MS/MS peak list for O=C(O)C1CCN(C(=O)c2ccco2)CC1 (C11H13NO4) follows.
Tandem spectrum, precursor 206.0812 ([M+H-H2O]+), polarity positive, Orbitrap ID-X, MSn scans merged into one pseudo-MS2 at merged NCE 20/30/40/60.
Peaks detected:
[206.081, 84] [C11H12NO3+] [160.076, 100] [C10H10NO+] [145.052, 8] [C9H7NO+] [119.049, 16] [95.013, 23] [C5H3O2+] [91.054, 42] [79.054, 8] [C6H7+] [44.049, 65] [C2H6N+]
